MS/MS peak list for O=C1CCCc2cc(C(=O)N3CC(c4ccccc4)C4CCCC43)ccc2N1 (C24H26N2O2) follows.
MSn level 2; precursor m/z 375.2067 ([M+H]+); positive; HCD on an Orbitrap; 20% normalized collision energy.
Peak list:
strong (>30%): 175.0979 375.2069 [C24H27N2O2+]
medium (5-30%): 188.0706 [C11H10NO2+]
weak (<5%): 201.0771
